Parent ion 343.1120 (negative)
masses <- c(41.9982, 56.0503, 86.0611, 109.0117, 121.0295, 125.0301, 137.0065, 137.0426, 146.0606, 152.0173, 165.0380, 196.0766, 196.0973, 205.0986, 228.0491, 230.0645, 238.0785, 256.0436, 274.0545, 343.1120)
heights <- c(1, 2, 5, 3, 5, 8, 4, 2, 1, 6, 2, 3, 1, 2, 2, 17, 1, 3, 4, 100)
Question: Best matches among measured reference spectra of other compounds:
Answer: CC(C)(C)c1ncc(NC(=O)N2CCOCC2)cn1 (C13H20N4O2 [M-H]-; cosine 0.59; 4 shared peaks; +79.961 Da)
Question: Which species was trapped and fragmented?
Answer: [M-H]-
Question: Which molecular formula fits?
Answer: C18H20N2O3S
Question: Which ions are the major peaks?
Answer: 256.0436 C14H10NO2S-; 230.0645 C13H12NOS-; 152.0173 C7H6NOS-; 137.0065 C7H5OS-; 125.0301 C6H7NS-; 109.0117 C6H5S-; 86.0611 C4H8NO-
Question: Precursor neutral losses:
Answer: C4H9NO (morpholine) to 256.0436
Question: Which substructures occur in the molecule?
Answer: amide, benzene ring, morpholine, thiophene
Question: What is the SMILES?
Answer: Cc1sc(NC(=O)c2ccccc2)c(C(=O)N2CCOCC2)c1C
Question: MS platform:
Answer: Orbitrap ID-X
Question: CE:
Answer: stepped or merged NCE 20/45/60
